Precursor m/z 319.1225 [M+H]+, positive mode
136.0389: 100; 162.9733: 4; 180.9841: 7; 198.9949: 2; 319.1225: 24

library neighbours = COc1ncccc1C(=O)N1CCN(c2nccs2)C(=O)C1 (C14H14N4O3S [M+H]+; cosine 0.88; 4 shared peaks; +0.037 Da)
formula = C15H18N4O2S
fragments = 136.0389 C7H6NO2+
smiles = COc1ccc(C(=O)N2CCN(c3nc(C)cs3)CC2)cn1
instrument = Orbitrap ID-X
collision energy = NCE 20
